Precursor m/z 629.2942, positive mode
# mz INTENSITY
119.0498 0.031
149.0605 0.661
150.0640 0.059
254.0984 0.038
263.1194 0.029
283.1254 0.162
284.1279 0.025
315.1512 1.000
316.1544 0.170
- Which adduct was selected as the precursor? [2M+H]+
- Elemental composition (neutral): C18H19FN2O2
- Elucidated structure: COCc1ccccc1C(=O)Nc1ccc2c(c1F)CCNC2
- Instrument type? Bruker timsTOF Pro 2
- Energy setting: stepped 20/40/60 eV
- CCS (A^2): 248.7
